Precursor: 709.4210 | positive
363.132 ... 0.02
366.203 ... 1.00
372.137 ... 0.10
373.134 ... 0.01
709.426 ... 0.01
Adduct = [2M+Na]+
Formula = C21H29NO3
Instrument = Bruker timsTOF Pro 2
Collision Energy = stepped 20/40/60 eV
Ccs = 270.9
